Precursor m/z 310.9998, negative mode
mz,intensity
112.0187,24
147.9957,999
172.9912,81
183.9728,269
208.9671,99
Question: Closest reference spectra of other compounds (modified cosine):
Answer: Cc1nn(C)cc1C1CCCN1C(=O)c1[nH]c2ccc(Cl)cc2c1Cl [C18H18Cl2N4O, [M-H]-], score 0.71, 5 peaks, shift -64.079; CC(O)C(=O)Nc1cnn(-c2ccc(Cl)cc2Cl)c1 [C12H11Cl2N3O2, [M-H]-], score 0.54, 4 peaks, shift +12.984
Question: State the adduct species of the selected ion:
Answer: [M-H]-
Question: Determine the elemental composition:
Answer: C13H10Cl2N2O3
Question: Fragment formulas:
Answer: 208.9671 C9H3Cl2N2-, 183.9728 C8H4Cl2N-, 172.9912 C9H2ClN2-, 147.9957 C8H3ClN-
Question: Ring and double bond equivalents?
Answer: 9
Question: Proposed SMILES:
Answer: O=C(NC1(C(=O)O)CC1)c1[nH]c2ccc(Cl)cc2c1Cl
Question: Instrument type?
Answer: Bruker timsTOF Pro 2
Question: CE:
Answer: 60 eV
Question: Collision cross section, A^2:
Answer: 244.8
